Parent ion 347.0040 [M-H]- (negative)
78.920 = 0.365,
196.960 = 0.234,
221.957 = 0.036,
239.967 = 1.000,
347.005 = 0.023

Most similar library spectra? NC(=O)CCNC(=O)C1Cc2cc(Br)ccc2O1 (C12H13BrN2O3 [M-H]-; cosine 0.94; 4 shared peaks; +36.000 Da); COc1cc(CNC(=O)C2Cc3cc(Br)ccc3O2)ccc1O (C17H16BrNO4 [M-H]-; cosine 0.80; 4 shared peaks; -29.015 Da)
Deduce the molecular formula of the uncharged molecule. C15H13BrN2O3
Notes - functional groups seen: amide, benzene ring, pyridine, aryl bromide
Structure, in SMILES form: c1cc(Br)cc2c1OC(C(=O)NCc1ccc(O)nc1)C2
Which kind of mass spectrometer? Bruker timsTOF Pro 2
Which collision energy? stepped 20/40/60 eV
Collision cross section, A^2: 186.7
